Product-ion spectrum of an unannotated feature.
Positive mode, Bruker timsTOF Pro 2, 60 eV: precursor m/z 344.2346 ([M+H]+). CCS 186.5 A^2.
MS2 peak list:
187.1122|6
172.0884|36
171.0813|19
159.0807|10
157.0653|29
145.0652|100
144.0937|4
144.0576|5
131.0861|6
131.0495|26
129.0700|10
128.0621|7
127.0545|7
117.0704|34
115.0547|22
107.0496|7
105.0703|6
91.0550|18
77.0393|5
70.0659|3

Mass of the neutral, [M+H]+ basis: 344.2346 - 1.0073 = 343.2273 Da
Against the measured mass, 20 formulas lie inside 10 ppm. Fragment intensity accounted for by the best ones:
C20H29N3O2 +3.9 ppm, 100%
C15H30ClN7 +6.4 ppm, 62%
C25H29N -7.8 ppm, 34%
C13H26FN9O +8.4 ppm, 36%
Fragment-based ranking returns C20H29N3O2; error = +3.9 ppm, RDBE = 8.
Formulas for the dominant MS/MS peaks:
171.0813 C12H11O+, loss of C8H19N3O
145.0652 C10H9O+, loss of C10H21N3O
131.0495 C9H7O+, loss of C11H23N3O
129.0700 C10H9+, loss of C10H21N3O2
117.0704 C9H9+, loss of C11H21N3O2
115.0547 C9H7+, loss of C11H23N3O2
91.0550 C7H7+, loss of C13H23N3O2
These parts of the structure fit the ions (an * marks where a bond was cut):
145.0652 *C(*)c1oc2ccccc2c1C
131.0495 *c1oc2ccccc2c1C
Top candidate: N-[2-methyl-1-(3-methyl-1-benzofuran-2-yl)propyl]-2-(4-methylpiperazin-1-yl)acetamide, C20H29N3O2, SMILES Cc1c(C(NC(=O)CN2CCN(C)CC2)C(C)C)oc2ccccc12
